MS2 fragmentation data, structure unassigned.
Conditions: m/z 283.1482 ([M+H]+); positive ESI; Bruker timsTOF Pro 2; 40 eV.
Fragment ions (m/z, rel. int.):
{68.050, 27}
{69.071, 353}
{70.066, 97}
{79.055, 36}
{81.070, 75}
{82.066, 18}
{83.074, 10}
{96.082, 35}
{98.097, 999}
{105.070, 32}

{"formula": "C14H22N2O2S", "smiles": "CCc1ccccc1S(=O)(=O)NC1CCNCC1C"}
